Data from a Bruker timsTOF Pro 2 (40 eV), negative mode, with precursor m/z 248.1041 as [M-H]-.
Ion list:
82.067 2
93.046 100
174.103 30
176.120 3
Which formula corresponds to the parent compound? C12H15N3O3. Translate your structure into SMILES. C1CCCN(C(=O)c2ccnc(C)n2)C1C(=O)O.
